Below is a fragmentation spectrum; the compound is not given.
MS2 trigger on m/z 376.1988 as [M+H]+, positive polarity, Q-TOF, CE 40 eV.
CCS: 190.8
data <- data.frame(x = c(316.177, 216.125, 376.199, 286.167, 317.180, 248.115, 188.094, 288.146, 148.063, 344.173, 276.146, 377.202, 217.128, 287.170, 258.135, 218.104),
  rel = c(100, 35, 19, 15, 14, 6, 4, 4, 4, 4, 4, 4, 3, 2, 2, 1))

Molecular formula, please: C18H25N5O4. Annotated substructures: ester, alcohol, methoxy, aniline nitrogen, piperidine, imidazole, pyrimidine. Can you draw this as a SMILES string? C(O)C1(Cn2cnc3c(N4CCCC(C)(C(=O)OC)C4)ncnc32)COC1.
